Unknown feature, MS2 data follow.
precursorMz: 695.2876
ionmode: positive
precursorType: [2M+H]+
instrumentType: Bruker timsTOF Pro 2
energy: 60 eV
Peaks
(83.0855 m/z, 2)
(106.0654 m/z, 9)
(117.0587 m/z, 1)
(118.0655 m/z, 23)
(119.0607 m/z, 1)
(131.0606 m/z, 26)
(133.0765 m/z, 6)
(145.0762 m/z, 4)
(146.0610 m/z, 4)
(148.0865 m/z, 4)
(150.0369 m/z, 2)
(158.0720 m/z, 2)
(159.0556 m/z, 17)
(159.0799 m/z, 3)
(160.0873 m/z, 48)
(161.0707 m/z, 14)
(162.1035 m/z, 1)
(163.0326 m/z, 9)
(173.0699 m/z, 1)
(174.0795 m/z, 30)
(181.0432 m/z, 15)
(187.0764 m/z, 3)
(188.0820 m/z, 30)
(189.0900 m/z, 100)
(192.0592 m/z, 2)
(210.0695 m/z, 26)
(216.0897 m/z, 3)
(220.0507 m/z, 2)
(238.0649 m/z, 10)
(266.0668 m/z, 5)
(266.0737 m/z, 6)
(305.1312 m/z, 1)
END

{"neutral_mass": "347.1416", "precursor_ion": "C32H43N10O4S2+", "fragments": "146.0610 C9H8NO+; 118.0655 C8H8N+; 106.0654 C7H8N+", "formula": "C16H21N5O2S", "rdbe": "9", "groups": "amide, benzene ring", "smiles": "O=C(Cn1cnnn1)Nc1cccc(CS(=O)C2CCCCC2)c1"}
